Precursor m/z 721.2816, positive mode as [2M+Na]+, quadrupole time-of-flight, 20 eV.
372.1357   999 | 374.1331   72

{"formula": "C17H23N3O3S"}
